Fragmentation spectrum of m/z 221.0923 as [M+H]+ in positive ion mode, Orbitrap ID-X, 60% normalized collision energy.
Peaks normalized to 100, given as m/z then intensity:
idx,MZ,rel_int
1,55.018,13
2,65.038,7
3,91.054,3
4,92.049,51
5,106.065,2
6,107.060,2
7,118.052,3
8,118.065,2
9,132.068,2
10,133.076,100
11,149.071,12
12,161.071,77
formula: C11H12N2O3
smiles: Cn1c(=O)n(CCC(=O)O)c2ccccc21
